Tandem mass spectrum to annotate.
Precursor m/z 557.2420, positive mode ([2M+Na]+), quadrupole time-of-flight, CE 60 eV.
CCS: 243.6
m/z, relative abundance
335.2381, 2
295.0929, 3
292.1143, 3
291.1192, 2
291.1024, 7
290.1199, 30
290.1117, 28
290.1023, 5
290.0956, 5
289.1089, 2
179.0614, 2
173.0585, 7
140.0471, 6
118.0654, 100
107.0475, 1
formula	C17H17NO2
groups	ester; benzene ring; pyridine
smiles	CCc1ccc(C(=O)OC2CCc3cccnc32)cc1
